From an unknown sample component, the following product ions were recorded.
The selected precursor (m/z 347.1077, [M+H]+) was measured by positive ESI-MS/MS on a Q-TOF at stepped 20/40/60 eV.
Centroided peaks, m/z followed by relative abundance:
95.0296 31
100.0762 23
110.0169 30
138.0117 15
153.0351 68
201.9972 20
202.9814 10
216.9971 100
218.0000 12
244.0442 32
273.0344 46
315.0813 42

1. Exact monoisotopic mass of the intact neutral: 346.0999
2. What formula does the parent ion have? C14H20FN2O5S+
3. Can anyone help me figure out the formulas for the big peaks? 315.0813 C13H16FN2O4S+; 273.0344 C10H10FN2O4S+; 244.0442 C10H11FNO3S+; 216.9971 C8H6FO4S+; 153.0351 C8H6FO2+
4. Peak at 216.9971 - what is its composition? C8H6FO4S+
5. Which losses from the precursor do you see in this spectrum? CH4O (methanol) to 315.0813
6. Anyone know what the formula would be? C14H19FN2O5S
7. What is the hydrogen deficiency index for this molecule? 6
8. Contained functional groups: ester; amide; methoxy; sulfonamide; benzene ring; aryl fluoride
9. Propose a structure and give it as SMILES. COC(=O)c1ccc(F)cc1S(=O)(=O)N(C)CC(=O)NC(C)C
